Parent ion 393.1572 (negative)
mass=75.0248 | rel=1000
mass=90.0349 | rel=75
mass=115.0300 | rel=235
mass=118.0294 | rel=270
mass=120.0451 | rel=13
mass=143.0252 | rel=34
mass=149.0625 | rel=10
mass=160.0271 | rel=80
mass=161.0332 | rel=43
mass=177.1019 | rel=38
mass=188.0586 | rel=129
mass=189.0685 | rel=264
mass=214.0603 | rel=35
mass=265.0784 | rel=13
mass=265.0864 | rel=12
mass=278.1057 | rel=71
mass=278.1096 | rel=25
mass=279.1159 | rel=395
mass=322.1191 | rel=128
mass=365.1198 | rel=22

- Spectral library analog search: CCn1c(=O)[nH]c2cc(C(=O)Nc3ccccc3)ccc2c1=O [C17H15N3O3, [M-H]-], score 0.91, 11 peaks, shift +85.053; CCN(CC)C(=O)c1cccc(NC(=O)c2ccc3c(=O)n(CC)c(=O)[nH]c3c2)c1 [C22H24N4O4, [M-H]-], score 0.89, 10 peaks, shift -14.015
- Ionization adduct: [M-H]-
- Calc. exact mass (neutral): 394.1641
- Neutral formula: C21H22N4O4
- Going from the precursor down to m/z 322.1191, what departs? C3H5NO
- What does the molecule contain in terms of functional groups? amide, benzene ring, pyrimidine
- Compound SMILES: CCn1c(=O)[nH]c2cc(C(=O)Nc3ccc(C(=O)N(C)C)c(C)c3)ccc2c1=O
- Which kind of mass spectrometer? Bruker timsTOF Pro 2
- Which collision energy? 60 eV
- Collision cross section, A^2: 205.8
